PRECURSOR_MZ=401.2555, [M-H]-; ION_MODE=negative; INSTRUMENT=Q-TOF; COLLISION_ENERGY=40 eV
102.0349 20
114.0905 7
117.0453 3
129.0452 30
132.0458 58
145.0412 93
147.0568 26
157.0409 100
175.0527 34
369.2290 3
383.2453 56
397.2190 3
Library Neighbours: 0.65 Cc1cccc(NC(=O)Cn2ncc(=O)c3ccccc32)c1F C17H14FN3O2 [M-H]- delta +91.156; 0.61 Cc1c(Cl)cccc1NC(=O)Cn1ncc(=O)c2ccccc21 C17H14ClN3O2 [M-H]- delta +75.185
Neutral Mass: 402.2631
Candidate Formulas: C22H34N4O3 (-0.8 ppm), C18H38F3N2O2P (+1.2 ppm), C16H36F2N4O5 (-6.5 ppm), C13H30F4N10 (+9.1 ppm), C19H38N4O3S (-9.2 ppm); 36 CHNOPSFCl formulas within 10 ppm
Formula: C22H34N4O3
Smiles: O=C(N)c1ccccc1NCC(=O)N1CCC(CCN2CC(C)OC(C)C2)CC1
Name: 2-[(2-{4-[2-(2,6-dimethylmorpholin-4-yl)ethyl]piperidin-1-yl}-2-oxoethyl)amino]benzamide
